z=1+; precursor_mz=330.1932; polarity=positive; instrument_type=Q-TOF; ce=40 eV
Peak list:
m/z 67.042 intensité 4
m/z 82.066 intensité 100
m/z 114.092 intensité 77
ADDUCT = [M+H]+
FORMULA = C17H23N5O2
SMILES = O=C(C1CC(OC)CN1C)N1CCN(c2ccc(C#N)nc2)CC1
